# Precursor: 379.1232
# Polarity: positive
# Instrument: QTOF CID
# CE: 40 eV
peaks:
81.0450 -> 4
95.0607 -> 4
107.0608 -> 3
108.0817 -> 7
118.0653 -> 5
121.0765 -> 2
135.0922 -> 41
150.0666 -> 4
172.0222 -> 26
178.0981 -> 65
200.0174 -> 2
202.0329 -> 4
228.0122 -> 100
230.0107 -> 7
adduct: [M+H]+
formula: C20H18N4O2S
groups: amide; benzene ring; piperidine; furan; imidazole; thiazole
smiles: c12ccccc1sc(-c1ccc(C(=O)N3CCC(c4c[nH]cn4)CC3)o1)n2
